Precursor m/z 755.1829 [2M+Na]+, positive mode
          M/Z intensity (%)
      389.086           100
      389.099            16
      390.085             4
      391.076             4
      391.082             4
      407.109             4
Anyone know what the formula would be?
C15H18ClF3N2O3
Formula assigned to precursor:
C30H36Cl2F6N4NaO6+
MS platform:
Bruker timsTOF Pro 2
Which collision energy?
40 eV
Collision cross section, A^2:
268.5
